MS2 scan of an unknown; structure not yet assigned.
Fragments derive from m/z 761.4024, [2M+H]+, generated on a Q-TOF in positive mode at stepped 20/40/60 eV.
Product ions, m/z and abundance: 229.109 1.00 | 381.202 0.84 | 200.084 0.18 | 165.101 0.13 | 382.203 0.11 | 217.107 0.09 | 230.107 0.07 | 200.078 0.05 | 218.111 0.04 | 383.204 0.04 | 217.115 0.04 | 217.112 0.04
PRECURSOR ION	C40H49N12O4+
FRAGMENTS	229.109 C12H13N4O+, 217.107 C11H13N4O+, 165.101 C9H13N2O+
FORMULA	C20H24N6O2
GROUPS	amide; pyridine; pyrazole
SMILES	CCc1c(C(=O)NCC2CCCOC2c2cn[nH]c2)cnn1-c1ccccn1
